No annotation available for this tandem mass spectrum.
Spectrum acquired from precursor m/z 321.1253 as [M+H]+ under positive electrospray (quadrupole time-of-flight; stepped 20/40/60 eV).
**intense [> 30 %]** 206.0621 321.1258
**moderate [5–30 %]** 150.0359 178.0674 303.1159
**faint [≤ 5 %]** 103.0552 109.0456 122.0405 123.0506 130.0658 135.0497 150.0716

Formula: C16H17FN2O4
Smiles: O=C(O)C1CCN(C(=O)c2cc(N3CCCC3=O)ccc2F)C1
